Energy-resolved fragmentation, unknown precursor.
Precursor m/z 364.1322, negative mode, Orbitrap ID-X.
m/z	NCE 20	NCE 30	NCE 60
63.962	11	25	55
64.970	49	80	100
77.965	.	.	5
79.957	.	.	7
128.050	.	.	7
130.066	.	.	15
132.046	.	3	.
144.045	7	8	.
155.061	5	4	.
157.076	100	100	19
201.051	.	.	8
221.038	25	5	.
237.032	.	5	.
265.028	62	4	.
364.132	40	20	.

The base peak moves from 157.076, C10H9N2-, at the lowest energy to 64.970, HO2S-, at the highest.
Adduct: [M-H]-
Fragments: 265.028 C11H9N2O4S-, 221.038 C10H9N2O2S-, 157.076 C10H9N2-, 130.066 C9H8N-, 64.970 HO2S-, 63.962 O2S-
Formula: C17H23N3O4S
Name: (2R)-3-(1H-indol-3-yl)-2-{[(4-methylpiperidin-1-yl)sulfonyl]amino}propanoic acid
Smiles: CC1CCN(S(=O)(=O)NC(Cc2c[nH]c3ccccc23)C(=O)O)CC1
